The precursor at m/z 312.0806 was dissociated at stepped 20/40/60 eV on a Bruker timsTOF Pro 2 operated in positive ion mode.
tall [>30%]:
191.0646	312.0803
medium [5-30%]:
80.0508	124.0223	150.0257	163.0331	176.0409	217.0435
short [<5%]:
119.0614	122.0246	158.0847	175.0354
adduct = [M+H]+
formula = C16H13N3O2S
smiles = O=C(Nc1ccc2nc(C3CC3)sc2c1)c1cccnc1O
